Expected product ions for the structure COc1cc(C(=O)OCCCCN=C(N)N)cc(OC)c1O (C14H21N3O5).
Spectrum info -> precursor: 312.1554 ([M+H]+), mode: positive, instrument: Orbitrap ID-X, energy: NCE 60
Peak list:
strong (>30%): 72.081 97.076 [C5H9N2+] 181.050 [C9H9O4+]
medium (5-30%): 55.029 [C2H3N2+] 55.054 [C4H7+] 65.038 67.054 82.041 [C5H6O+] 85.028 [C4H5O2+] 93.033 [C6H5O+] 110.036 [C6H6O2+] 114.102 [C5H12N3+] 125.060 [C7H9O2+] 138.031 [C7H6O3+] 153.055 [C8H9O3+] 171.065 [C8H11O4+]
